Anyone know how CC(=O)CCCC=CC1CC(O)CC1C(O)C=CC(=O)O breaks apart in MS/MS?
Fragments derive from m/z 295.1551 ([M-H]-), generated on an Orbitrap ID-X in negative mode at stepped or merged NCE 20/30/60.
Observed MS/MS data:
strong (>30%): 57.0343 233.1540 295.1534
medium (5-30%): 41.0030 43.0187 83.0501 95.0501 101.0244 177.1283 251.1643
weak (<5%): 67.0552 193.1230
